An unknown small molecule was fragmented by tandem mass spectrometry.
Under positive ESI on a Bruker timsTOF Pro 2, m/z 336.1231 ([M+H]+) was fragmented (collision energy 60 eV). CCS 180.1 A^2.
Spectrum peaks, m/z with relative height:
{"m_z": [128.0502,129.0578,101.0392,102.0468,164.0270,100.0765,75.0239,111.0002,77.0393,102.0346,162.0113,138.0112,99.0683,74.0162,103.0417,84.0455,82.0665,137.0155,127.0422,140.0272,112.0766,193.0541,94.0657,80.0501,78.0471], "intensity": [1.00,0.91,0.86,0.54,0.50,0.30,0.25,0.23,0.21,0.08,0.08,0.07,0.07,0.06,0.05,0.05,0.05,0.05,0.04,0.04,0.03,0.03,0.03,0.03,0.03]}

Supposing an [M+H]+ ion, M works out to 336.1231 - 1.0073 = 335.1158 Da.
Formula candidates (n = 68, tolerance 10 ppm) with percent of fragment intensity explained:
C15H18ClN5O2 +2.7 ppm, 99%
C14H18N5O3P +3.3 ppm, 99%
C13H14FN7O3 +4.8 ppm, 99%
Equal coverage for C15H18ClN5O2 and C14H18N5O3P in the MS/MS; the formula we report is C15H18ClN5O2 (+2.7 ppm, RDBE 9).
The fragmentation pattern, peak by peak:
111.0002 C6H4Cl+, loss of C9H15N5O2
100.0765 C5H10NO+, loss of C10H9ClN4O; methylene-morpholinium
77.0393 C6H5+, loss of C9H14ClN5O2; phenyl
75.0239 C6H3+, loss of C9H16ClN5O2
74.0162 C6H2+, loss of C9H17ClN5O2
These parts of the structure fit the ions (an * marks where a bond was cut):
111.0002 *c1ccc(Cl)cc1
100.0765 *C1C(C)OCCN1*
77.0393 *c1ccc(*)cc1
75.0239 *c1ccc(*)cc1
Top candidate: (2R,3S)-4-{[1-(4-chlorophenyl)-1H-1,2,3-triazol-4-yl]methyl}-2-methylmorpholine-3-carboxamide, C15H18ClN5O2, SMILES CC1OCCN(Cc2cn(-c3ccc(Cl)cc3)nn2)C1C(N)=O
